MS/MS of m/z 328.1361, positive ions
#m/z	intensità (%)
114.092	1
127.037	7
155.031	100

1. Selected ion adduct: [M+H]+
2. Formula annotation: C16H19F2NO4
3. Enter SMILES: Cc1cc(F)c(C(=O)N(CCC(=O)O)CC2CCCO2)cc1F
4. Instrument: Bruker timsTOF Pro 2
5. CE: 40 eV
6. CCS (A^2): 170.5
